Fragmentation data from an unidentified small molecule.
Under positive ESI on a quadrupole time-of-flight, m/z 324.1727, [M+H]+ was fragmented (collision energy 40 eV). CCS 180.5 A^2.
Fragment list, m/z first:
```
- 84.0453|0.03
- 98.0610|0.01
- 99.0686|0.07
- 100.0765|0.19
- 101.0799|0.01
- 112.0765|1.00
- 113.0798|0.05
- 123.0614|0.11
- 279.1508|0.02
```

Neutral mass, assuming [M+H]+: 324.1727 - 1.0073 = 323.1654 Da.
Of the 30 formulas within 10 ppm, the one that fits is C16H22FN3O3 (+2.8 ppm, RDBE 7).
Subformula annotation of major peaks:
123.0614 C8H8F+, loss of C8H15N3O3
112.0765 C6H10NO+, loss of C10H13FN2O2
100.0765 C5H10NO+, loss of C11H13FN2O2; methylene-morpholinium
99.0686 C5H9NO+, loss of C11H14FN2O2
Structure: Cc1ccc(CNC(=O)CN2CCOC(C)C2C(N)=O)cc1F (C16H22FN3O3).
